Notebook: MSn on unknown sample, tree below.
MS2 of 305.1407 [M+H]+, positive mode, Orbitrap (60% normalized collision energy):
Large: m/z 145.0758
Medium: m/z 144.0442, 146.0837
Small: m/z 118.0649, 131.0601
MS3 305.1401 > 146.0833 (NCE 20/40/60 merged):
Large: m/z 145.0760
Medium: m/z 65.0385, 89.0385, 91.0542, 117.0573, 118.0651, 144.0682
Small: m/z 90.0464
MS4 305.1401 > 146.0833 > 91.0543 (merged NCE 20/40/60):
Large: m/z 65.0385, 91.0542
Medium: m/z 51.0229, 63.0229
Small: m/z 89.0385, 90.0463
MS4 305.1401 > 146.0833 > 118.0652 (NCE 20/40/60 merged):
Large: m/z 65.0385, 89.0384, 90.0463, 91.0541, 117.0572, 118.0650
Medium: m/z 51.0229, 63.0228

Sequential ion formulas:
C18H17N4O+ -(C9H7N2O)-> C9H10N2+ -(CH2N)-> C8H8N+
Question: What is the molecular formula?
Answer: C18H16N4O
Question: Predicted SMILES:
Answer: Cn1cnc2cc(CNC(=O)c3ccc4cc[nH]c4c3)ccc21
Question: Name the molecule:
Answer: N-[(1-METHYL-1H-1,3-BENZODIAZOL-5-YL)METHYL]-1H-INDOLE-6-CARBOXAMIDE
